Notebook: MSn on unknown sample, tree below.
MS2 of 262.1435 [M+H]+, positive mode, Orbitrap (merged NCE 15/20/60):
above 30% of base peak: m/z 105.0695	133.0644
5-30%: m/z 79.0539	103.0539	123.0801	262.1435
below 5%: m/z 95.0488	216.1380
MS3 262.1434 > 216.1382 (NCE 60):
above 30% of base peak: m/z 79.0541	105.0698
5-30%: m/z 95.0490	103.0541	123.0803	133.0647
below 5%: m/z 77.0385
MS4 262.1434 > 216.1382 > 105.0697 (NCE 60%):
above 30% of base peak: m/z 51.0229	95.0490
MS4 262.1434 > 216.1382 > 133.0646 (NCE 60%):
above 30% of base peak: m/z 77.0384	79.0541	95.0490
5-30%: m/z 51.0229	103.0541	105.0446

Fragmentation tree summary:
C15H20NO3+ -(CH2O2)-> C14H18NO+ -(C6H9NO)-> C8H9+
C15H20NO3+ -(CH2O2)-> C14H18NO+ -(C5H9N)-> C9H9O+
Molecular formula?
C15H19NO3
Title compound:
1-(2,3-DIMETHYLBENZOYL)PIPERIDINE-2-CARBOXYLIC ACID
Structure, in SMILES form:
C1(C(=O)O)CCCCN1C(=O)c1cccc(C)c1C
